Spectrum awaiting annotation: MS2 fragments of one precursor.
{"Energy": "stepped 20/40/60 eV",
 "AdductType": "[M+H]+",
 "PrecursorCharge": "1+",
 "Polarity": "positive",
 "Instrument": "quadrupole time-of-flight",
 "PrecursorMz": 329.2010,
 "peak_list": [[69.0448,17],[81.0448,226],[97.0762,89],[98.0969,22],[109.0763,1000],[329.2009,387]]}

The [M+H]+ assignment implies a neutral mass of 329.2010 - 1.0073 = 328.1937 Da.
Accurate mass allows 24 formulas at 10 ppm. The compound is C15H28N4O2S (+1.3 ppm, 4 rings plus double bonds).
How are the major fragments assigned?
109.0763 C6H9N2+, loss of C9H20N2O2S
97.0762 C5H9N2+, loss of C10H20N2O2S
81.0448 C4H5N2+, loss of C11H24N2O2S
Likely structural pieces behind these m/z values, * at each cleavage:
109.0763 *Cc1nccn1CC
97.0762 *c1nccn1CC
So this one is N-[(1-ethyl-1H-imidazol-2-yl)methyl]-3-methyl-1-(propane-2-sulfonyl)piperidin-4-amine, C15H28N4O2S, with SMILES C(C)(C)S(=O)(=O)N1CCC(NCc2nccn2CC)C(C)C1.
